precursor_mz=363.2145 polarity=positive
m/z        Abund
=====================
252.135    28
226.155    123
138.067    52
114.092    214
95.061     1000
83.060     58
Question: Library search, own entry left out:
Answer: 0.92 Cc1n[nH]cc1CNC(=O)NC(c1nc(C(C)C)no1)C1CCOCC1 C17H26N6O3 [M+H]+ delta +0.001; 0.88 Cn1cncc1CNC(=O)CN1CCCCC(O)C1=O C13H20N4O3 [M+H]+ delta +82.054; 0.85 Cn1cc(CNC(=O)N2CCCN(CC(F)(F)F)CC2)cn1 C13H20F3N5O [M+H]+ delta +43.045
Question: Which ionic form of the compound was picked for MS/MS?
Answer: [M+H]+
Question: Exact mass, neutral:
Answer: 362.2066
Question: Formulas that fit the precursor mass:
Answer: C17H26N6O3 (+1.6 ppm), C16H30F4O4 (-2.2 ppm), C15H28F2N6S (+2.2 ppm), C13H30F3N4O2P (+3.8 ppm), C17H28F6O (+7.7 ppm); 38 CHNOPSFCl formulas within 10 ppm
Question: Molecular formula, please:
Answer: C17H26N6O3
Question: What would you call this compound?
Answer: 3-[(1-methyl-1H-pyrazol-4-yl)methyl]-1-[(oxan-4-yl)[3-(propan-2-yl)-1,2,4-oxadiazol-5-yl]methyl]urea
Question: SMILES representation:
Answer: CC(C)c1noc(C(NC(=O)NCc2cnn(C)c2)C2CCOCC2)n1
Question: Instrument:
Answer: Bruker timsTOF Pro 2
Question: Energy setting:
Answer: 20 eV
Question: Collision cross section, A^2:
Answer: 187.9
